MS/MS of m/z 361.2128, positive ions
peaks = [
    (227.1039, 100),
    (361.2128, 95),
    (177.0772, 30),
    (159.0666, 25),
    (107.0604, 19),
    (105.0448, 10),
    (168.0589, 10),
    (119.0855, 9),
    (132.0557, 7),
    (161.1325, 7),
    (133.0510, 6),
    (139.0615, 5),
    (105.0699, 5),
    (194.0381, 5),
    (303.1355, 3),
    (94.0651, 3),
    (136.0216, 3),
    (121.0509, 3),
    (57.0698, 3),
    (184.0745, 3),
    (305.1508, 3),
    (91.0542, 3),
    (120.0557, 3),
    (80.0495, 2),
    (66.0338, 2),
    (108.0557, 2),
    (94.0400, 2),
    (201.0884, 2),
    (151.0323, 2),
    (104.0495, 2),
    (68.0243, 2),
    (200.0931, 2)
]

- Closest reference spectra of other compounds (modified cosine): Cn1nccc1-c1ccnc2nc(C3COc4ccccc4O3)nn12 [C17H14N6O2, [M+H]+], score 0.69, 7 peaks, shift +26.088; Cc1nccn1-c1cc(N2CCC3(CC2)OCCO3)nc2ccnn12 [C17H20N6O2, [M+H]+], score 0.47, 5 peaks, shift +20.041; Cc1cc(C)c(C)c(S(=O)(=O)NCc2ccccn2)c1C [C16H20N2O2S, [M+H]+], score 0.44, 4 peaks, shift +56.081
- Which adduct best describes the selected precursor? [M+H]+
- Neutral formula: C21H24N6
- Rings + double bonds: 13
- Structure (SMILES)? c12nccc(-c3ccnn3C)n1nc(C(C)c1ccc(CC(C)C)cc1)n2
- Instrument: Orbitrap ID-X, MSn scans merged into one pseudo-MS2
- CE: stepped or merged NCE 20/40/45/60
